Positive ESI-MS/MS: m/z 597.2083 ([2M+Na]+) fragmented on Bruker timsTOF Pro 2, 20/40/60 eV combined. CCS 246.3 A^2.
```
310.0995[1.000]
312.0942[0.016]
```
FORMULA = C15H17N3OS
FRAGMENTS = 310.0995 C15H17N3NaOS+
